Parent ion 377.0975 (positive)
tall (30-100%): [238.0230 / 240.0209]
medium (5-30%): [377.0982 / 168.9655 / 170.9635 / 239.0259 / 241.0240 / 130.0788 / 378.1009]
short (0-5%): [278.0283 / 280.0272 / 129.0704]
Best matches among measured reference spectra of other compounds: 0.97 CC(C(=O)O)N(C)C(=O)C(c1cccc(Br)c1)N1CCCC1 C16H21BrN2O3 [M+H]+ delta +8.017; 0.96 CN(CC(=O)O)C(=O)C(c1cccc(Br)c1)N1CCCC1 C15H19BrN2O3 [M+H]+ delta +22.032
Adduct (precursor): [M+H]+
Formula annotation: C17H21BrN4O
Ion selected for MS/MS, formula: C17H22BrN4O+
Major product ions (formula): 278.0283 C12H13BrN3+; 238.0230 C11H13BrN+; 168.9655 C7H6Br+
Functional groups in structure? amide, tertiary amine, benzene ring, pyrrolidine, pyrazole, aryl bromide
Propose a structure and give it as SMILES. Cc1cc(NC(=O)C(c2cccc(Br)c2)N2CCCC2)n(C)n1
Instrument: Bruker timsTOF Pro 2
Which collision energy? 20/40/60 eV combined
CCS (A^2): 179.1
